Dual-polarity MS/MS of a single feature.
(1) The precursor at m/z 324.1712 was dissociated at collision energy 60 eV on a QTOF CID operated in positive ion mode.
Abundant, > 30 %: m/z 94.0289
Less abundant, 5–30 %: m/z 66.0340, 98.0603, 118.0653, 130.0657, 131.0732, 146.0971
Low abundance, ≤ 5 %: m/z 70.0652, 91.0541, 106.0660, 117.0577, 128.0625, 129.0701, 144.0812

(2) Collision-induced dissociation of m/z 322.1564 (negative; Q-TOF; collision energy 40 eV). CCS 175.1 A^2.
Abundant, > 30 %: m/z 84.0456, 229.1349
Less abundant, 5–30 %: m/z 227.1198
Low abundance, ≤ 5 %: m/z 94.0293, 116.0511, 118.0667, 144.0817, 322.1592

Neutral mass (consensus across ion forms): 323.1639 from 324.1712 as [M+H]+, 323.1637 from 322.1564 as [M-H]-
Formula: C19H21N3O2
Fragments: from the [M+H]+ precursor, 146.0971 C10H12N+, 131.0732 C9H9N+, 118.0653 C8H8N+, 98.0603 C5H8NO+, 94.0289 C5H4NO+
Smiles: O=C1CCCN1CCC1CN(C(=O)c2cc[nH]c2)c2ccccc21
